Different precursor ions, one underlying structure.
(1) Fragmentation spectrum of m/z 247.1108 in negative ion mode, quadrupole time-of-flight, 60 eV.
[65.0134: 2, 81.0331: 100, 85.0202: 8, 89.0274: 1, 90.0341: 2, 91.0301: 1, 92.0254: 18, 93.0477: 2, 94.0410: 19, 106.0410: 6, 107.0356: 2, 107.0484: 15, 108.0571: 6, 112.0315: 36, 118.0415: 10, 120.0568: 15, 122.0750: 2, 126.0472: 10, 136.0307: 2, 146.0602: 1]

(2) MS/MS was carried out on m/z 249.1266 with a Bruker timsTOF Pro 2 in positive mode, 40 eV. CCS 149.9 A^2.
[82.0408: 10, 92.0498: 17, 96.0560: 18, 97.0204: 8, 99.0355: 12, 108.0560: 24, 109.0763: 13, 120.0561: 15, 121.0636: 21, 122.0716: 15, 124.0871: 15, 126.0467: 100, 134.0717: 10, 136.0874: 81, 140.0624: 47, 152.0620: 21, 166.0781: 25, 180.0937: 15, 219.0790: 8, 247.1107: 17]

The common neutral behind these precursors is 248.1181 from 247.1108 as [M-H]-, 248.1193 from 249.1266 as [M+H]+.
formula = C11H13FN6
fragments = from the [M-H]- precursor, 120.0568 C6H6N3-, 112.0315 C4H3FN3-, 94.0410 C4H4N3-, 92.0254 C4H2N3-, 81.0331 C3H3N3-
smiles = Fc1cnc(N2CCCC(c3nnc[nH]3)C2)nc1
name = 5-fluoro-2-[3-(4H-1,2,4-triazol-3-yl)piperidin-1-yl]pyrimidine
